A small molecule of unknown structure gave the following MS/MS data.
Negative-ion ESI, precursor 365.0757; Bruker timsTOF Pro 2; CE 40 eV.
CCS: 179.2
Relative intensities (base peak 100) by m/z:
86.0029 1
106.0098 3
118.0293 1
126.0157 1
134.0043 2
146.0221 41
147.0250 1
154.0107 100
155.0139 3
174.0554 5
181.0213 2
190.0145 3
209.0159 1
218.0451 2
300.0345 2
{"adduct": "[M-H]-", "formula": "C17H13F3N2O4", "smiles": "O=C(CNC(=O)c1cccc2c1OCCO2)Nc1ccc(F)c(F)c1F"}
